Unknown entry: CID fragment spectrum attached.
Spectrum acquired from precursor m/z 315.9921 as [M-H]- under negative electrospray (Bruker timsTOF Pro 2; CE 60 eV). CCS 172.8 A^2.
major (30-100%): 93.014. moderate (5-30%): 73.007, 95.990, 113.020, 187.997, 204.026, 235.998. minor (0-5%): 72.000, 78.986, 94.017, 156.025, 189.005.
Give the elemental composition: C12H9F2NO3S2. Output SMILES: CS(=O)(=O)c1ccsc1NC(=O)c1ccc(F)cc1F.
